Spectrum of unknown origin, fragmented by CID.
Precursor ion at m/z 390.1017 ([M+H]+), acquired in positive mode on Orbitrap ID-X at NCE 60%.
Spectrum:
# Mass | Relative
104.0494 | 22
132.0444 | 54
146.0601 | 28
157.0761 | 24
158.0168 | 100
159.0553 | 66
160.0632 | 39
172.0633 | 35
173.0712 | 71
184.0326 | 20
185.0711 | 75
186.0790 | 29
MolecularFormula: C19H17ClFN3O3. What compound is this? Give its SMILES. COCc1nc2cc(NC3CCN(c4ccc(F)c(Cl)c4)C3=O)ccc2o1.
